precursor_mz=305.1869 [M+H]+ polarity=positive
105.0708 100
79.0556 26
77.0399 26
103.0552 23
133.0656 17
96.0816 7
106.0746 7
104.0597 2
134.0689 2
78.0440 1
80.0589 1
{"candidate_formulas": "C17H24N2O3 (+3.1 ppm), C17H24F4 (-5.9 ppm), C14H25F5O (-9.6 ppm); 16 CHNOPSFCl formulas within 10 ppm", "formula": "C17H24N2O3", "fragments": "105.0708 C8H9+; 79.0556 C6H7+; 77.0399 C6H5+", "diagnostic_ions": "77.0399 = phenyl", "smiles": "CNC(=O)CC1(O)CCCN(C(=O)c2cccc(C)c2C)C1", "instrument": "Bruker timsTOF Pro 2", "collision_energy": "60 eV", "ccs": "170.7"}
